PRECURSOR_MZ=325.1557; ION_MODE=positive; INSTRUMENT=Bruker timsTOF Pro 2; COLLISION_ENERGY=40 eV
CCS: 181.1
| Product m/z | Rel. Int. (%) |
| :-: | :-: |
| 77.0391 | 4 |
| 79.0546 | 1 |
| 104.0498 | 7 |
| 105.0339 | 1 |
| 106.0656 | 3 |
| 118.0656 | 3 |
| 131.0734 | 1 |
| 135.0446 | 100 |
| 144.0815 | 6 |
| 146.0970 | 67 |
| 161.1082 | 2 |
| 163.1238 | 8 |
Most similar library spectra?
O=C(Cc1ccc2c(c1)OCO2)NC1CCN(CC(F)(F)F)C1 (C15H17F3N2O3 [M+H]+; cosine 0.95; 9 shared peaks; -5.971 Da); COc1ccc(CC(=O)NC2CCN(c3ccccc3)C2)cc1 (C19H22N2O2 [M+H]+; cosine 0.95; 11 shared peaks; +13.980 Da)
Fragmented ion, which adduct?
[M+H]+
Chemical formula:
C19H20N2O3
Which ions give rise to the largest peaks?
163.1238 C10H15N2+, 146.0970 C10H12N+, 135.0446 C8H7O2+
Notable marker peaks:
135.0446 = methylenedioxybenzyl or methoxybenzoyl; 77.0391 = phenyl
Structure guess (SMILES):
O=C(Cc1ccc2c(c1)OCO2)NC1CCN(c2ccccc2)C1
Best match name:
2-(1,3-dioxaindan-5-yl)-N-(1-phenylpyrrolidin-3-yl)acetamide
